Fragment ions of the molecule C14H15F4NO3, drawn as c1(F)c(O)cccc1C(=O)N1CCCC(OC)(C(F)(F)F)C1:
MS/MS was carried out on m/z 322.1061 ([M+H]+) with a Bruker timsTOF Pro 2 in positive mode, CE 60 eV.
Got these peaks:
MAJOR (>30%)	83.030 111.024 139.020
CCS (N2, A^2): 162.5
